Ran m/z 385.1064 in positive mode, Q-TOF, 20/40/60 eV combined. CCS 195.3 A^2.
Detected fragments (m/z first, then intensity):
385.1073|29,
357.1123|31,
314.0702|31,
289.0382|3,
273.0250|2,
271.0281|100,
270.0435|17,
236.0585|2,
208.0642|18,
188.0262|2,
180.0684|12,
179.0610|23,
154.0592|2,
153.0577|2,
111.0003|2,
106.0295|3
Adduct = [M+H]+
Formula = C19H17ClN4O3
Smiles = CC1C(=O)NCCN1C(=O)c1cc(-c2ccco2)n(-c2ccc(Cl)cc2)n1
